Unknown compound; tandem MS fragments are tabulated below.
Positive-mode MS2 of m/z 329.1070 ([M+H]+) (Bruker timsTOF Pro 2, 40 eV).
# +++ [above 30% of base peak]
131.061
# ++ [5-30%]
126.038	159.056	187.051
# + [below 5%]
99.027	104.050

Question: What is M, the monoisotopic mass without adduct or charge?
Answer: 328.0994
Question: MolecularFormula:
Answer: C16H16N4O2S
Question: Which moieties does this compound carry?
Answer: amide; benzene ring; thiazole
Question: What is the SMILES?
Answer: CCc1cnc(CNC(=O)Cn2c(=O)cnc3ccccc32)s1
